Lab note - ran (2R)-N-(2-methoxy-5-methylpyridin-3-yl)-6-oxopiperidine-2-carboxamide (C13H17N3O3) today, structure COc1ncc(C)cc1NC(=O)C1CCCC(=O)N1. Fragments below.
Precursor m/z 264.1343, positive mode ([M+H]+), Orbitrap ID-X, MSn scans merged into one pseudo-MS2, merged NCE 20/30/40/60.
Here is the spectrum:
51.023:37[C4H3+] 54.034:46[C3H4N+] 55.018:505[C3H3O+] 55.054:43[C4H7+] 68.049:66[C4H6N+] 70.065:164[C4H8N+] 81.045:110[C4H5N2+] 95.060:497[C5H7N2+] 96.044:64[C5H6NO+] 96.068:261[C5H8N2+] 98.060:794[C5H8NO+] 124.063:930[C6H8N2O+] 139.087:999[C7H11N2O+] 188.082:58[C10H10N3O+] 232.108:198[C12H14N3O2+] 264.134:212[C13H18N3O3+]
